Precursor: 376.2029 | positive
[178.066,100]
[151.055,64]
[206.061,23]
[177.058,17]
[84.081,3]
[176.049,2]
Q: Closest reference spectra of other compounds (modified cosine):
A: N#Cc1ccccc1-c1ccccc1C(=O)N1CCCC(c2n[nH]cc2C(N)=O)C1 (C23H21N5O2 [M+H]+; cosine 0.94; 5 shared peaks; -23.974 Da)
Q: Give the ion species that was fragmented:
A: [M+H]+
Q: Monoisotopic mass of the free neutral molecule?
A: 375.1947
Q: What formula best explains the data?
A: C23H25N3O2
Q: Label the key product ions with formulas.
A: 206.061 C14H8NO+, 178.066 C13H8N+, 177.058 C13H7N+, 151.055 C12H7+
Q: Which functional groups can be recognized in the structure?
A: amide; nitrile; benzene ring; piperidine
Q: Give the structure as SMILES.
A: CC(C)C(=O)N1CCC(NC(=O)c2ccccc2-c2ccccc2C#N)CC1
Q: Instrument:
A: Bruker timsTOF Pro 2
Q: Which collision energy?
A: 60 eV
Q: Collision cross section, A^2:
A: 186.0
